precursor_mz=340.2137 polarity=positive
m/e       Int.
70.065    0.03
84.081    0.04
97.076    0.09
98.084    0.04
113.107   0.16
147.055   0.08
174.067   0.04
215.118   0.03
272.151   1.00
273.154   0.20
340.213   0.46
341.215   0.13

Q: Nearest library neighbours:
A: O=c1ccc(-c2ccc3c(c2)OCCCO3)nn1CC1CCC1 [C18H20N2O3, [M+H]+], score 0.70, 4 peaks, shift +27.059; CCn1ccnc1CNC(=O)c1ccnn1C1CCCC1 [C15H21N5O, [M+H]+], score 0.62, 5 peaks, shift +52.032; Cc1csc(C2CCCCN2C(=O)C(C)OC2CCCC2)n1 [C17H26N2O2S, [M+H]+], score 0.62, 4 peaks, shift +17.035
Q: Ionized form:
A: [M+H-H2O]+
Q: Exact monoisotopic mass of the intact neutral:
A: 357.2165
Q: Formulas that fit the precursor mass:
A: C19H27N5O2 (+1.4 ppm), C13H29F2N5O4 (-5.0 ppm), C15H33ClFN3O3 (-6.9 ppm), C11H28FN7O5 (+9.5 ppm); 30 CHNOPSFCl formulas within 10 ppm
Q: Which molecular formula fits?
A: C19H27N5O2
Q: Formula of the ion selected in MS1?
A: C19H26N5O+
Q: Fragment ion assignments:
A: 272.151 C14H18N5O+; 174.067 C9H8N3O+; 147.055 C8H7N2O+; 113.107 C6H13N2+; 97.076 C5H9N2+
Q: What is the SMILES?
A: CN1CCN(C(=O)c2ccc3c(c2)[nH]c(=O)n3C2CCCC2)C(CN)C1
Q: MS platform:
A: Bruker timsTOF Pro 2
Q: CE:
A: 40 eV
Q: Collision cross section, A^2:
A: 189.6
